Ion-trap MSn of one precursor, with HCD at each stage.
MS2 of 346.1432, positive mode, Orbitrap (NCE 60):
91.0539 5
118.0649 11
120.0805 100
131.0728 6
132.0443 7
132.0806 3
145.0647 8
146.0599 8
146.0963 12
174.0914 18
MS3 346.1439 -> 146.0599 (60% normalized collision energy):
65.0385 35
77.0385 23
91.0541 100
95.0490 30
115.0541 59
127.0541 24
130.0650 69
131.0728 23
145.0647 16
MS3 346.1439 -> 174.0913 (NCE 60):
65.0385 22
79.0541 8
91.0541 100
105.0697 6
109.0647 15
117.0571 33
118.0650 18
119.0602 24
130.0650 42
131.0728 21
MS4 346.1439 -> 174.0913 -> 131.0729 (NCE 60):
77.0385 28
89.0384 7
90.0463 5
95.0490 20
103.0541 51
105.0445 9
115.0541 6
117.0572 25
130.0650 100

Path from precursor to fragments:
C22H20NO3+ -(C13H12O2)-> C9H8NO+
C22H20NO3+ -(C11H8O2)-> C11H12NO+ -(C2H3O)-> C9H9N+
adduct	[M+H]+
formula	C22H19NO3
smiles	Cc1ccc(N2CC(C(=O)Oc3cccc4ccccc34)CC2=O)cc1
